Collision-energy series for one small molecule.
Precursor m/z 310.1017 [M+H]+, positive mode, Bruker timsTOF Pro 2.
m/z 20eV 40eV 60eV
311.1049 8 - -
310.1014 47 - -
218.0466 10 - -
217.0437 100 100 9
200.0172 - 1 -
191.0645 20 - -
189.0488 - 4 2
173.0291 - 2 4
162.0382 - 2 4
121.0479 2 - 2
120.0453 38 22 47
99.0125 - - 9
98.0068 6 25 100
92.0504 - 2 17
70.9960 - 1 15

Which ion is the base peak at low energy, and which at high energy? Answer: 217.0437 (C11H9N2OS+) and 98.0068 (C4H4NS+), respectively.
FRAGMENTS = 217.0437 C11H9N2OS+; 191.0645 C10H11N2S+; 120.0453 C7H6NO+; 98.0068 C4H4NS+; 92.0504 C6H6N+
FORMULA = C17H15N3OS
SMILES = c1cccc(NC(=O)c2ccc(NCc3cscn3)cc2)c1
